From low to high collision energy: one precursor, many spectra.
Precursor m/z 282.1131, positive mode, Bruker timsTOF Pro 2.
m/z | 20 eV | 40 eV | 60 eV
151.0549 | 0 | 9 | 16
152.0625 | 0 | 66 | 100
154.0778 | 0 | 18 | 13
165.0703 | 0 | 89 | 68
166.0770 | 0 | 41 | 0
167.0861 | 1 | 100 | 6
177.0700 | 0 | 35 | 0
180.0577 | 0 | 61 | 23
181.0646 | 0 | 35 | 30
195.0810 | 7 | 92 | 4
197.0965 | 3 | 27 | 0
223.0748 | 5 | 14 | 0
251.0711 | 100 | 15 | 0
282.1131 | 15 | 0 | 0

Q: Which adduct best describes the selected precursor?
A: [M+H]+
Q: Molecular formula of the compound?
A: C17H15NO3
Q: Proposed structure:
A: CNC(=O)c1cc2cccc(-c3ccccc3OC)c2o1
Q: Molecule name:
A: 7-(2-methoxyphenyl)-N-methyl-1-benzofuran-2-carboxamide
